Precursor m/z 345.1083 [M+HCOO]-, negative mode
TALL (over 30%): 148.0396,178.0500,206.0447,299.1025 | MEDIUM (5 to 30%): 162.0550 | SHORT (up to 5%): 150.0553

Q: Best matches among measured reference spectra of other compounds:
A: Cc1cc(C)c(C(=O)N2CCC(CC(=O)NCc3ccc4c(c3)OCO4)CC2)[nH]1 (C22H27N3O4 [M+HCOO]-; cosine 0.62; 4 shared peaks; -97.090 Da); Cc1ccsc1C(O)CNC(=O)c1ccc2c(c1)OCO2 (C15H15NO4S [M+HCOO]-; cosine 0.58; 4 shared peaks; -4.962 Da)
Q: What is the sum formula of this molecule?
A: C16H16N2O4
Q: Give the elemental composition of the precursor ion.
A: C17H17N2O6-
Q: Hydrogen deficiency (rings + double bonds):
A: 10
Q: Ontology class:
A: Benzene and substituted derivatives
Q: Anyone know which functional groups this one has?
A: amide, alcohol, benzene ring
Q: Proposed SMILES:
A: O=C(Nc1ccccc1)C(O)C(O)C(=O)Nc1ccccc1
Q: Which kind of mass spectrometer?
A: Orbitrap ID-X
Q: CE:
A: NCE 20%
